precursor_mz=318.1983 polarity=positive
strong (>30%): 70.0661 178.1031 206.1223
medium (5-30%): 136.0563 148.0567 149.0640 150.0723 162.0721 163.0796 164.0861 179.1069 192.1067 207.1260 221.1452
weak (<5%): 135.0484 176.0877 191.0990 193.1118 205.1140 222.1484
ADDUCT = [M+H]+
FORMULA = C18H24FN3O
FRAGMENTS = 206.1223 C12H15FN2+; 178.1031 C11H13FN+; 70.0661 C4H8N+
GROUPS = secondary amine, tertiary amine, aniline nitrogen, benzene ring, piperazine, furan, aryl fluoride
SMILES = CC(NCc1ccco1)c1cc(F)ccc1N1CCN(C)CC1
INSTRUMENT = Bruker timsTOF Pro 2
COLLISION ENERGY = 40 eV
CCS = 169.8
